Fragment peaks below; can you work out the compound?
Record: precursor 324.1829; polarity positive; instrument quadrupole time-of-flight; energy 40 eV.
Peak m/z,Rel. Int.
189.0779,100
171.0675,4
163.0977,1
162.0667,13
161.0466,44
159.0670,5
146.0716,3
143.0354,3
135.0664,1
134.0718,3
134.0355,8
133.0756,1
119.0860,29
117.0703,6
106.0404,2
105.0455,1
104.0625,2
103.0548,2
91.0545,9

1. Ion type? [M+H]+
2. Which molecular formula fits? C18H21N5O
3. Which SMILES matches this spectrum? CCn1cc(-c2n[nH]cc2C(=O)NCCc2cccc(C)c2)cn1
